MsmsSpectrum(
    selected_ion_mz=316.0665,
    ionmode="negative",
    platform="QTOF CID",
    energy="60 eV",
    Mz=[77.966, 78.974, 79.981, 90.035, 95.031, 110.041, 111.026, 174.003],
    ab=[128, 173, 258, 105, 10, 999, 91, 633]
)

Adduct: [M-H]-
Neutral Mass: 317.0733
Fragments: 174.003 C6H5FNO2S-, 90.035 C6H4N-, 79.981 H2NO2S-, 78.974 HNO2S-, 77.966 NO2S-
Formula: C13H16FNO5S
Smiles: O=C(O)C1(CNS(=O)(=O)c2ccc(F)cc2)CCOCC1
